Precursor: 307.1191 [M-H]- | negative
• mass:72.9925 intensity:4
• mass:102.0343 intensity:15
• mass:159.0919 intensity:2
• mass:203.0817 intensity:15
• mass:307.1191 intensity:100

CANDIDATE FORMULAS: C14H22F2O3S (+2.0 ppm), C13H21FO7 (-2.4 ppm), C17H16N4O2 (-3.1 ppm), C8H18FN8O2P (-3.4 ppm); 19 CHNOPSFCl formulas within 5 ppm
FORMULA: C17H16N4O2
SMILES: CN(C)c1cccc(C(=O)Nc2cc(-c3cccnc3)no2)c1
NAME: 3-(DIMETHYLAMINO)-N-[3-(PYRIDIN-3-YL)-1,2-OXAZOL-5-YL]BENZAMIDE
INSTRUMENT: Orbitrap ID-X
COLLISION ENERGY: stepped or merged NCE 20/45/60
